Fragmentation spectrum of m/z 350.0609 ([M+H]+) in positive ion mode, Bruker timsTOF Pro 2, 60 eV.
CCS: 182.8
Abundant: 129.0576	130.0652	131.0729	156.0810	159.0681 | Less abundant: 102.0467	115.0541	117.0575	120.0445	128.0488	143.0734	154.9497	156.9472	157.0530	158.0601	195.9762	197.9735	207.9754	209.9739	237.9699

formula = C14H16BrN5O
smiles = Cc1c(C(=O)N2CCNCC2)nnn1-c1cccc(Br)c1
